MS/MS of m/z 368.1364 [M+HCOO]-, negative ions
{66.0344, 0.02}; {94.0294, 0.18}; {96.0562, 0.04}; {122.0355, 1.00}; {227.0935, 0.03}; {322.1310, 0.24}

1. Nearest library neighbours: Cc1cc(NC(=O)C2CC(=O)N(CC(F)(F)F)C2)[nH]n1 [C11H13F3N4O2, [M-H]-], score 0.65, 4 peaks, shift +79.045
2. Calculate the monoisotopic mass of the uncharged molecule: 323.1382
3. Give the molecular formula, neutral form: C17H17N5O2
4. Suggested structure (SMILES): Cc1cn[nH]c1NC(=O)Nc1ccc(Cn2ccccc2=O)cc1
5. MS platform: Orbitrap ID-X
6. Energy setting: NCE 15/20/60 merged
